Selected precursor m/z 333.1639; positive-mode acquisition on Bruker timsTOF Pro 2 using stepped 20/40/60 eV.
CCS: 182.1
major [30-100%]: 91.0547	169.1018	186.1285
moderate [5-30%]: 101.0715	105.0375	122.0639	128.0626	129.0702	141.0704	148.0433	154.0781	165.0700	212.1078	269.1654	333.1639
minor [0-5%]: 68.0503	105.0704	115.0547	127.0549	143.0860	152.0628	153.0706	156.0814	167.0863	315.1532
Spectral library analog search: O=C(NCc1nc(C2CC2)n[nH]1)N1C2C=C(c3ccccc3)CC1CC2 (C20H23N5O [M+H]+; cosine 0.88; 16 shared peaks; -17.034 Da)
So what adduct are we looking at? [M+H]+
Q: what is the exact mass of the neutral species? 332.1558
What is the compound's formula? C18H24N2O2S
What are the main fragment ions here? 186.1285 C13H16N+, 169.1018 C13H13+, 91.0547 C7H7+
Groups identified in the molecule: urea; benzene ring; pyrrolidine
Molecular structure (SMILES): CC(CS(C)=O)NC(=O)N1C2C=C(c3ccccc3)CC1CC2
